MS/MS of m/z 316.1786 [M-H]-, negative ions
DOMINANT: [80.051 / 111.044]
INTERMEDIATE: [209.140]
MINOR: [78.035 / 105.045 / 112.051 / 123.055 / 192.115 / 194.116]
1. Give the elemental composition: C16H23N5O2
2. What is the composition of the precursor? C16H22N5O2-
3. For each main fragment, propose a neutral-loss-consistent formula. 209.140 C10H17N4O-; 105.045 C6H5N2-; 80.051 C5H6N-; 78.035 C5H4N-
4. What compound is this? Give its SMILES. Cc1cc[nH]c1C(=O)NC1CCCCC1Cc1n[nH]c(=O)n1C
5. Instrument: Bruker timsTOF Pro 2
6. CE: 60 eV
7. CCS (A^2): 179.9
